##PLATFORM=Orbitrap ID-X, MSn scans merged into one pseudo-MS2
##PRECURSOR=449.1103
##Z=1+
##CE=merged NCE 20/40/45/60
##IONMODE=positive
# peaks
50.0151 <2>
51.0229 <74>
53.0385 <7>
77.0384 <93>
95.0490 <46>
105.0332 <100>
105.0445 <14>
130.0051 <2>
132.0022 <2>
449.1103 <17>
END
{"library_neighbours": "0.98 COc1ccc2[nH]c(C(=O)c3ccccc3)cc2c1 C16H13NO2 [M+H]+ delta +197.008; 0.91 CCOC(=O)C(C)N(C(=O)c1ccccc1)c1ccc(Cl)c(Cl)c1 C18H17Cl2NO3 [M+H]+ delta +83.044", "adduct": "[M+H]+", "formula": "C23H20N4O2S2", "fragments": "105.0332 C7H5O+, 95.0490 C6H7O+, 77.0384 C6H5+", "smiles": "COc1ccc(-c2c(C)sc(=NC(=O)c3ccccc3)n2-c2cnc(SC)nc2)cc1"}
